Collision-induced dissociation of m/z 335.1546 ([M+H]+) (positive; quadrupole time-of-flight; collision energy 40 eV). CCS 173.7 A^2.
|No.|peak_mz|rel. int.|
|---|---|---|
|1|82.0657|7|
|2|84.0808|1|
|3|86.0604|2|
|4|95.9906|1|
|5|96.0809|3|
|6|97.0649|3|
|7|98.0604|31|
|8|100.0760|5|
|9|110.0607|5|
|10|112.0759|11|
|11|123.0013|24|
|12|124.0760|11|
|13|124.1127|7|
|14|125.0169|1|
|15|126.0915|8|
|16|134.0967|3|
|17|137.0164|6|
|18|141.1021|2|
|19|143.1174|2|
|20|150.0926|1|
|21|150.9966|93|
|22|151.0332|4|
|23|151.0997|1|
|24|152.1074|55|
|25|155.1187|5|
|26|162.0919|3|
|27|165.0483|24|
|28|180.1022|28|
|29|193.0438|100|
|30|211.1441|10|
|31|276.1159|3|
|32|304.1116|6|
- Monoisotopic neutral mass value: 334.1463
- Precursor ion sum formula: C16H23N4O2S+
- Give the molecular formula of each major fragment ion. 193.0438 C9H9N2OS+; 165.0483 C8H9N2S+; 152.1074 C9H14NO+; 150.9966 C6H3N2OS+; 98.0604 C5H8NO+
- What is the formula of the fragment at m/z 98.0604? C5H8NO+
- Loss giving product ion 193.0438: C7H14N2O
- Neutral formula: C16H22N4O2S
- Total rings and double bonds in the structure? 8
- Predicted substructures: amide, tertiary amine, piperidine, thiophene
- Report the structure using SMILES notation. CNC(=O)C1CCN(CCCc2nc(-c3cccs3)no2)CC1
